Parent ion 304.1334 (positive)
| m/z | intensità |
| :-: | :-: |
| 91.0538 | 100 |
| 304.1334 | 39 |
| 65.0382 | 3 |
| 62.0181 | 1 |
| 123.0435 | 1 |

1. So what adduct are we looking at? [M+H]+
2. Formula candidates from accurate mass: C11H19FN5O2P (+0.3 ppm), C20H17NO2 (+0.6 ppm), C13H17N7S (-1.6 ppm); 19 CHNOPSFCl formulas within 5 ppm
3. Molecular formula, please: C20H17NO2
4. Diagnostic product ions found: 91.0538 = benzyl/tropylium
5. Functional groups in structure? ketone, benzene ring, pyridine
6. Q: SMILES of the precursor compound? O=C1CCCc2c1c1ccccc1c(=O)n2Cc1ccccc1
7. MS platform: Orbitrap ID-X
8. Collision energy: stepped or merged NCE 20/30/60
